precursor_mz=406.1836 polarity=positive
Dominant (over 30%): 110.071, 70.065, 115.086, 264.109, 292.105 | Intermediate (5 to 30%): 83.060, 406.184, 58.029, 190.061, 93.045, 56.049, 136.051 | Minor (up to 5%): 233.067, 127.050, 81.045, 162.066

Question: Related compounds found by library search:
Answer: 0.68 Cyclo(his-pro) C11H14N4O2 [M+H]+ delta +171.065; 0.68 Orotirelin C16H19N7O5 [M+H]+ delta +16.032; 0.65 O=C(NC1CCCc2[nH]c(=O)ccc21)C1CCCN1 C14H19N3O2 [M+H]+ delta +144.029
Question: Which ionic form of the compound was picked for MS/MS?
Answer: [M+H]+
Question: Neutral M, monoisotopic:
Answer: 405.1761
Question: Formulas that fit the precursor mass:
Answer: C17H23N7O5 (+0.6 ppm), C11H29Cl2N9O3 (-1.8 ppm), C11H32N7O3PS2 (+4.3 ppm), C14H29F2N3O6S (+4.5 ppm); 52 CHNOPSFCl formulas within 5 ppm
Question: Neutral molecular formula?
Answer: C17H23N7O5
Question: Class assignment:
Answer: Carboxylic acids and derivatives / Amino acids, peptides, and analogues
Question: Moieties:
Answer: amide; imide; urea; pyrrolidine; imidazole
Question: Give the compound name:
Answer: Taltirelin
Question: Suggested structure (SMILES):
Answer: CN1C(=O)CC(C(=O)NC(Cc2cnc[nH]2)C(=O)N2CCCC2C(N)=O)NC1=O
Question: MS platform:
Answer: Orbitrap ID-X, MSn scans merged into one pseudo-MS2
Question: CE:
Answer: stepped or merged NCE 20/30/40/60
